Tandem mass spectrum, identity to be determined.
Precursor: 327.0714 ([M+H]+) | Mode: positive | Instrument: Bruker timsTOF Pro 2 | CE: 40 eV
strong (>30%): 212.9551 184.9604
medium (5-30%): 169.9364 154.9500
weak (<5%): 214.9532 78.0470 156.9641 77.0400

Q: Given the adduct [M+H]+, what is the neutral mass? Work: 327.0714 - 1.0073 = 326.0641 Da.
Elemental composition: C14H19BrN2O2, +3.5 ppm, RDBE 6.
How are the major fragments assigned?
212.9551 C8H6BrO2+, loss of C6H14N2
184.9604 C7H6BrO+, loss of C7H14N2O
169.9364 C6H3BrO+, loss of C8H17N2O
154.9500 C6H4Br+, loss of C8H16N2O2
78.0470 C6H6+, loss of C8H14BrN2O2
Product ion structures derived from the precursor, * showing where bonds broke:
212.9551 *C(=O)c1cc(OC)ccc1Br
184.9604 *c1cc(OC)ccc1Br
169.9364 *Oc1ccc(Br)c(*)c1
154.9500 *c1ccc(Br)c(*)c1
Final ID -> CNCC1CCN(C(=O)c2cc(OC)ccc2Br)C1 | C14H19BrN2O2
